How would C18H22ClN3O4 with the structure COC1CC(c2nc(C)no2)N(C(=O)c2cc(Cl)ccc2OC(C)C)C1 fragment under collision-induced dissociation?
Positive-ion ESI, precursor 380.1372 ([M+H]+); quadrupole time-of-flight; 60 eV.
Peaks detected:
179.027 / 7.0 = C10H8ClO+
154.990 / 100.0 = C7H4ClO2+
126.995 / 37.4 = C6H4ClO+
100.076 / 12.8 = C5H10NO+
99.000 / 36.1 = C5H4Cl+
72.984 / 3.5
68.050 / 4.6 = C4H6N+
